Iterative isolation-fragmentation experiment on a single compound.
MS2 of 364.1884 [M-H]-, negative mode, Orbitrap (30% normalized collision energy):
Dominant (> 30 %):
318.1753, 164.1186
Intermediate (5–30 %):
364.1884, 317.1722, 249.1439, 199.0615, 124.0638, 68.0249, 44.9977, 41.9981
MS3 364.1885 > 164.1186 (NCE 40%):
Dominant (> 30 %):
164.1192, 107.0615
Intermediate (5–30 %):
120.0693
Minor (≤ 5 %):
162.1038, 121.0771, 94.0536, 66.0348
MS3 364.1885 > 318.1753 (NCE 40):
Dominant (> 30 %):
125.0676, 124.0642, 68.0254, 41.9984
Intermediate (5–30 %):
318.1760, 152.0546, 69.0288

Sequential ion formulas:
C19H22N7O- -(C10H8N4O)-> C9H14N3-
{"formula": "C19H23N7O", "smiles": "Cc1[nH]ncc1C1CCN(C(=O)Nc2cccc(-c3ncn(C)n3)c2)CC1"}
